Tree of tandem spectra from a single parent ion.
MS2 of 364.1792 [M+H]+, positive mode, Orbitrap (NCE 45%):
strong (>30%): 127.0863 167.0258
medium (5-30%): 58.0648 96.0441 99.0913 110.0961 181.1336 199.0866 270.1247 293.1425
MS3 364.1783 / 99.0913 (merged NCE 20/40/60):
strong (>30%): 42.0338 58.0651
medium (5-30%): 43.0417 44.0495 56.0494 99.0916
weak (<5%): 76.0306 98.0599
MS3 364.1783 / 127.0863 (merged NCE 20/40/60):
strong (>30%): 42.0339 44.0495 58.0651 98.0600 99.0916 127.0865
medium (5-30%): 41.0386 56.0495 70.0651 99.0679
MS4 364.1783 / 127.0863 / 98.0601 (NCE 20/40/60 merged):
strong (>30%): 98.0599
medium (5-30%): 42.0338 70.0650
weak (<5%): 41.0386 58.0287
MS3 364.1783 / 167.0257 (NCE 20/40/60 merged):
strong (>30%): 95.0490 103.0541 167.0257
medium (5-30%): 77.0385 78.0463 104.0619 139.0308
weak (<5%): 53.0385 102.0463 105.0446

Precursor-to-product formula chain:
C19H27ClN3O2+, minus C14H16ClNO2 gives C5H11N2+
C19H27ClN3O2+, minus C13H16ClNO gives C6H11N2O+, minus CH3N gives C5H8NO+
C19H27ClN3O2+, minus C10H19N3O gives C9H8ClO+
Q: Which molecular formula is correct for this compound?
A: C19H26ClN3O2
Q: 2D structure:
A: Cc1cc(Cl)c(C(=O)NC2CCN(C3CCN(C)C3=O)CC2)cc1C
